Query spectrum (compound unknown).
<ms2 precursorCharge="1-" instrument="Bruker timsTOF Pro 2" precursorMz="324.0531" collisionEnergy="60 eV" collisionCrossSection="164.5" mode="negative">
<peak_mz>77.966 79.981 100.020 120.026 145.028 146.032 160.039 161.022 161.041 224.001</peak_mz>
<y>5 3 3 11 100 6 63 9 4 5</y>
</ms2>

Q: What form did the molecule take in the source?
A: [M-H]-
Q: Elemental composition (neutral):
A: C12H14F3NO4S
Q: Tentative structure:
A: CC(C)C(NS(=O)(=O)c1cccc(C(F)(F)F)c1)C(=O)O
